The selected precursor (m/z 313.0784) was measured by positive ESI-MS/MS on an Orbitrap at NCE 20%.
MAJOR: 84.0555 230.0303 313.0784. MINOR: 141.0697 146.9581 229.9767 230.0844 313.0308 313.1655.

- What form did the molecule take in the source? [M+H]+
- Which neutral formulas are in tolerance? C8H12F3N6O2P (-0.1 ppm), C12H16N4O2S2 (-1.1 ppm), C11H12N4O7 (+1.7 ppm), C9H14F2N4O4S (+2.4 ppm), C14H17ClN2O2S (+3.8 ppm); 36 CHNOPSFCl formulas within 5 ppm
- Write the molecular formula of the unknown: C12H16N4O2S2
- Which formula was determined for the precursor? C12H17N4O2S2+
- Major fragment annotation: 230.0303 C9H12NO2S2+; 84.0555 C3H6N3+
- Ring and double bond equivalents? 7
- Detected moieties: sulfonamide; piperidine; thiophene
- Elucidated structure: Cn1cnnc1C1CCCCN1S(=O)(=O)c1cccs1
- Compound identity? 2-(4-METHYL-4H-1,2,4-TRIAZOL-3-YL)-1-(THIOPHENE-2-SULFONYL)PIPERIDINE
